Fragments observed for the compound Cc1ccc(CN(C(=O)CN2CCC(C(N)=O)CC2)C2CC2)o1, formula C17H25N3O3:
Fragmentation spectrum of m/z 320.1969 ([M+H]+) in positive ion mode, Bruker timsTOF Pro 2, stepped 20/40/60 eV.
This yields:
strong (>30%): 95.0495 141.1027
medium (5-30%): 98.0604 209.1289 226.1559 320.1979
weak (<5%): 96.0811 112.0758
CCS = 180.5
